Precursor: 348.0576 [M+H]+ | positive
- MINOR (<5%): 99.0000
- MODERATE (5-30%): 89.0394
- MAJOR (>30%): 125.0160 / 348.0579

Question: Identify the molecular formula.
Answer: C16H14ClN3O2S
Question: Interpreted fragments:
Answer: 125.0160 C7H6Cl+; 89.0394 C7H5+
Question: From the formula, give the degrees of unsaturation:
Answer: 11
Question: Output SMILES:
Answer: CS(=O)(=O)c1ccc2ncnc(NCc3ccc(Cl)cc3)c2c1
Question: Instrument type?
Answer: Bruker timsTOF Pro 2
Question: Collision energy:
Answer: stepped 20/40/60 eV
Question: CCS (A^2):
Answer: 185.2
